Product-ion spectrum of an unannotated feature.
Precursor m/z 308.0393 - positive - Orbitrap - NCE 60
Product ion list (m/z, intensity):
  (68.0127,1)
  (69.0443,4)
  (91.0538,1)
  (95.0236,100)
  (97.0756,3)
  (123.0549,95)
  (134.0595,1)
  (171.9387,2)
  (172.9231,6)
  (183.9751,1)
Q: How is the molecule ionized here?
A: [M+H]+
Q: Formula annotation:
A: C13H14BrN3O
Q: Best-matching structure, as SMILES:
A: CCn1cc(C(=O)Nc2ccc(Br)c(C)c2)cn1
